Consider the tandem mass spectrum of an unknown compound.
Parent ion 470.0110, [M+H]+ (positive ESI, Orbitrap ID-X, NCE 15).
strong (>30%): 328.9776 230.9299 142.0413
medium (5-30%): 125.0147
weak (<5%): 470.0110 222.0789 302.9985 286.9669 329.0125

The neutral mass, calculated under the [M+H]+ assumption, is 470.0110 - 1.0073 = 469.0037 Da.
Elemental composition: C18H17ClIN3O2, -3.6 ppm, RDBE 11.
Taking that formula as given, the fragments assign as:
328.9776 C11H10IN2O2+, loss of C7H8ClN
230.9299 C7H4IO+, loss of C11H14ClN3O
222.0789 C11H13ClN3+, loss of C7H5IO2
142.0413 C7H9ClN+, loss of C11H9IN2O2
125.0147 C7H6Cl+, loss of C11H12IN3O2; chlorobenzyl
Assigned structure CC(CC(=O)NCc1ccc(Cl)cc1)=NNC(=O)c1cccc(I)c1; molecular formula C18H17ClIN3O2.
